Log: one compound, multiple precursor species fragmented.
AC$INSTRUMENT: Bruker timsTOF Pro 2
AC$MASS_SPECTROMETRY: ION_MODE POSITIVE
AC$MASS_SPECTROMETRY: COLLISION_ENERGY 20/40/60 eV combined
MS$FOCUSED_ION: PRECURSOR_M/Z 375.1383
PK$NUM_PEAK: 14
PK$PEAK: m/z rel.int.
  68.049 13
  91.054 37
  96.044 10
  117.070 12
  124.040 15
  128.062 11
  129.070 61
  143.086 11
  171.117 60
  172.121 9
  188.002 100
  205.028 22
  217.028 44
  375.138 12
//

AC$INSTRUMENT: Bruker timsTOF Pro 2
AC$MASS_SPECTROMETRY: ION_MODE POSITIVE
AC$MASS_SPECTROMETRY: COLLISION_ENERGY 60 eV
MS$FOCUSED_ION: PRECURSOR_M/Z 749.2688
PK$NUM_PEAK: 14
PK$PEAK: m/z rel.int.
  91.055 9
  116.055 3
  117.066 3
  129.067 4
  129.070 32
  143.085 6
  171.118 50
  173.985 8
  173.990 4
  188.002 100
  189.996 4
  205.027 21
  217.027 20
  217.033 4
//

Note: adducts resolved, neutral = 374.1310 from 375.1383 as [M+H]+, 374.1308 from 749.2688 as [2M+H]+.
Give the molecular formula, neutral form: C19H22N2O4S
Annotate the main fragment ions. from the [2M+H]+ precursor, 217.027 C7H9N2O4S+, 205.027 C6H9N2O4S+, 188.002 C6H6NO4S+, 171.118 C13H15+, 129.070 C10H9+
Known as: N-methyl-5-{6-phenyl-7-azabicyclo[4.2.0]octane-7-carbonyl}furan-2-sulfonamide
Molecular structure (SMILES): CNS(=O)(=O)c1ccc(C(=O)N2CC3CCCCC32c2ccccc2)o1
